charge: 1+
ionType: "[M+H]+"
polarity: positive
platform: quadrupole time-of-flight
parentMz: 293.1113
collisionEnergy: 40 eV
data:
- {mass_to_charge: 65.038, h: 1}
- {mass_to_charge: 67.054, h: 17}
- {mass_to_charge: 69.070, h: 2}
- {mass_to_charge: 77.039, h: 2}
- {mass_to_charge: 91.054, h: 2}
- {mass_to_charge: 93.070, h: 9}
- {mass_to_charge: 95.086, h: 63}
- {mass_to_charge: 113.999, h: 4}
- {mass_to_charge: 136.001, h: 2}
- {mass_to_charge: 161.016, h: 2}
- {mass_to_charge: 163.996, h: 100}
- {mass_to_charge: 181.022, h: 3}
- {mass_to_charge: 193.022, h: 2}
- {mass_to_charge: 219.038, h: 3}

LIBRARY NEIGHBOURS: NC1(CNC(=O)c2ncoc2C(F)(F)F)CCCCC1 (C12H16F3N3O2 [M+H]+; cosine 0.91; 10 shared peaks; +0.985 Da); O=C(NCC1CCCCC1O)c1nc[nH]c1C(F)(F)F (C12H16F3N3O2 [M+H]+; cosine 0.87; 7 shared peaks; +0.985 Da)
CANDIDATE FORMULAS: C12H15F3N2O3 (+1.9 ppm), C9H20Cl2F2N4 (+2.4 ppm), C10H20F3O4P (-3.8 ppm); 37 CHNOPSFCl formulas within 10 ppm
FORMULA: C12H15F3N2O3
FRAGMENTS: 163.996 C5HF3NO2+, 95.086 C7H11+, 93.070 C7H9+, 67.054 C5H7+
GROUPS: amide; trifluoromethyl
NAME: N-[(5,5-dimethyloxolan-2-yl)methyl]-5-(trifluoromethyl)-1,3-oxazole-4-carboxamide
SMILES: CC1(C)CCC(CNC(=O)c2ncoc2C(F)(F)F)O1
